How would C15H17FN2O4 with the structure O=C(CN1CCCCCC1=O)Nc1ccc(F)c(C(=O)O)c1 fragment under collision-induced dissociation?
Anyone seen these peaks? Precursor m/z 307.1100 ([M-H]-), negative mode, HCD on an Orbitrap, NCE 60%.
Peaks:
**above 30% of base peak** 110.041
**5-30%** 167.062 90.034 41.998 144.045
**below 5%** 243.113
